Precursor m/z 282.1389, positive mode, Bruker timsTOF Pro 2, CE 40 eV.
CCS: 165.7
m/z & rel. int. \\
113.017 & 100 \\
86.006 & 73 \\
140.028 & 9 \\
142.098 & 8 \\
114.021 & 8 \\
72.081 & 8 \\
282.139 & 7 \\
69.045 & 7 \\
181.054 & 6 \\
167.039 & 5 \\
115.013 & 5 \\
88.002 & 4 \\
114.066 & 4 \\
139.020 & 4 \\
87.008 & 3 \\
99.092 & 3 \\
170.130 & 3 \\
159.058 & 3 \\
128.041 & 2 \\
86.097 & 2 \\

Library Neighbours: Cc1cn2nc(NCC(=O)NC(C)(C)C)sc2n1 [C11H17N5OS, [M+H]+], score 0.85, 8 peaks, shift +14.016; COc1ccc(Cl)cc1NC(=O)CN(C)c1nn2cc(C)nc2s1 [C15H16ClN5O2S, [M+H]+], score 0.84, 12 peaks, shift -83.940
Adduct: [M+H]+
Neutral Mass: 281.1310
Formula: C12H19N5OS
Fragments: 181.054 C7H9N4S+; 140.028 C5H6N3S+; 72.081 C4H10N+
Smiles: CCN(CC)C(=O)CN(C)c1nn2cc(C)nc2s1
Name: N,N-diethyl-2-[methyl({6-methylimidazo[2,1-b][1,3,4]thiadiazol-2-yl})amino]acetamide
